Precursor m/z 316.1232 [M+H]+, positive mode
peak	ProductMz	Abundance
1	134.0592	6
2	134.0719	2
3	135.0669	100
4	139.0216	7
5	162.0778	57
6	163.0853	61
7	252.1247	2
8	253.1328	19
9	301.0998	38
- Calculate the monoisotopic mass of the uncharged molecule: 315.1154
- Possible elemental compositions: C15H17N5OS (+1.7 ppm), C10H17F4N5S (+5.9 ppm), C7H16ClF2N9O (+7.9 ppm); 43 CHNOPSFCl formulas within 10 ppm
- Determine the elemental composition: C15H17N5OS
- Annotate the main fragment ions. 301.0998 C14H15N5OS+, 253.1328 C14H15N5+, 162.0778 C7H8N5+, 139.0216 C7H7OS+, 135.0669 C6H7N4+
- Structural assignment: Cc1nnc2ccc(N(C)Cc3ccc(S(C)=O)cc3)nn12
- Instrument: Bruker timsTOF Pro 2
- Energy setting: 40 eV
- CCS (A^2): 180.1
